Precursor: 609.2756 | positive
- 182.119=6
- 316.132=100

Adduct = [2M+Na]+
Neutral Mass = 293.1427
Formula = C16H20FNO3
Fragments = 316.132 C16H20FNNaO3+
Name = 4-(2-fluorophenoxy)-1-{7-hydroxy-5-azaspiro[2.4]heptan-5-yl}butan-1-one
Smiles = O=C(CCCOc1ccccc1F)N1CC(O)C2(CC2)C1
Instrument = Bruker timsTOF Pro 2
Collision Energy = 20/40/60 eV combined
Ccs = 240.6
